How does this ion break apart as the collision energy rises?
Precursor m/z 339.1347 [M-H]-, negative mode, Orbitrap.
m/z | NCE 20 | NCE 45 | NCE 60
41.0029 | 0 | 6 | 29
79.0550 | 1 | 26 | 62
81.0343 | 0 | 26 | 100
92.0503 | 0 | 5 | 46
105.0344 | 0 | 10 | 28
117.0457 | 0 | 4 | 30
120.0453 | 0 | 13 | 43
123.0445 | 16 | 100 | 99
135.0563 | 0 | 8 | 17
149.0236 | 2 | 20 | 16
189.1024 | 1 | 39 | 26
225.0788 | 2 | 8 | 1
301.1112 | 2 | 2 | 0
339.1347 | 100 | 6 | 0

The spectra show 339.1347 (C19H19N2O4-) as the strongest signal at low energy, with 81.0343 (C5H5O-) taking its place at high energy.
Identify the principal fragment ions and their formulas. 189.1024 C11H13N2O-, 149.0236 C8H5O3-, 135.0563 C7H7N2O-, 123.0445 C7H7O2-, 120.0453 C7H6NO-, 117.0457 C7H5N2-, 105.0344 C7H5O-, 92.0503 C6H6N-. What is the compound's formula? C19H20N2O4. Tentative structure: Cc1cc(=O)oc(C)c1C(=O)Nc1ccccc1C(=O)N1CCCC1.
